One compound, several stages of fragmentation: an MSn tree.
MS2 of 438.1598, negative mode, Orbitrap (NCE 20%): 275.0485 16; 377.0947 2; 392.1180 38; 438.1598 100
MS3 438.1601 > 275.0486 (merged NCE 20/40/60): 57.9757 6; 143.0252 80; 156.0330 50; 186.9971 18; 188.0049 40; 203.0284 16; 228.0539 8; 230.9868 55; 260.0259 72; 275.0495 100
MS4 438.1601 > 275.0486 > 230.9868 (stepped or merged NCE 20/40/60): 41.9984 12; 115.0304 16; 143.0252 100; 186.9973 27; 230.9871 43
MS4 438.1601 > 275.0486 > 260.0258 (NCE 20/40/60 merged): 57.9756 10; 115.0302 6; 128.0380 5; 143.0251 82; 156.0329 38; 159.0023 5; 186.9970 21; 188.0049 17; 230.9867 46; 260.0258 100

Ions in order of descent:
C22H24N5O3S- -(C9H13N3)-> C13H11N2O3S- -(C3H8)-> C10H3N2O3S-
C22H24N5O3S- -(C9H13N3)-> C13H11N2O3S- -(CH3)-> C12H8N2O3S-
- Selected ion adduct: [M-H]-
- Composition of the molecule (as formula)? C22H25N5O3S
- Give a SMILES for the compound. CCOC(=O)c1[nH]c2ccc(OC)cc2c1NC(=S)N1CCN(c2ccccn2)CC1
- Record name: ETHYL 5-METHOXY-3-{[4-(PYRIDIN-2-YL)PIPERAZINE-1-CARBOTHIOYL]AMINO}-1H-INDOLE-2-CARBOXYLATE
